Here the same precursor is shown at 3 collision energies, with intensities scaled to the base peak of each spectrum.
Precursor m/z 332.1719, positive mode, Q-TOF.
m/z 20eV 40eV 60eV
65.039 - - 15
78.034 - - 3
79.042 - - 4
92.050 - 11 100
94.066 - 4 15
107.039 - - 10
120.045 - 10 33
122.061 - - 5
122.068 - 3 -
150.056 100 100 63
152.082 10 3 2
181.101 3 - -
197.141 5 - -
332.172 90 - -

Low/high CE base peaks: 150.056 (C8H8NO2+) / 92.050 (C6H6N+).
adduct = [M+H]+
formula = C16H21N5O3
name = 2-methoxy-N,6-dimethyl-N-{[(2S,3S)-3-(1H-1,2,4-triazol-5-yl)oxolan-2-yl]methyl}pyridine-3-carboxamide
smiles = COc1nc(C)ccc1C(=O)N(C)CC1OCCC1c1ncn[nH]1
